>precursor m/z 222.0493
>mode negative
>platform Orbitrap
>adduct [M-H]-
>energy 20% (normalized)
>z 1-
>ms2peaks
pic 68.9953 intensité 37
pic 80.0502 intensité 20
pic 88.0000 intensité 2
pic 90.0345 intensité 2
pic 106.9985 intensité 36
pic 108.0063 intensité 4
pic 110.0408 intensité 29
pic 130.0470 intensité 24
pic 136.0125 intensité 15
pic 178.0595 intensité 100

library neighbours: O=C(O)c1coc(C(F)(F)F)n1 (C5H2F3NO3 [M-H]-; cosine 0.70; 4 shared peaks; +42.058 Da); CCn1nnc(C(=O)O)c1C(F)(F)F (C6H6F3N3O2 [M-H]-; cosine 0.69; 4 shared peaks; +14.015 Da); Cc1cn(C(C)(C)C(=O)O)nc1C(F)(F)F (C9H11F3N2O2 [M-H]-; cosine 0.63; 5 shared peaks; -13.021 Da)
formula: C7H8F3N3O2
rdbe: 4
smiles: c1(C(F)(F)F)c(C(=O)O)nnn1C(C)C
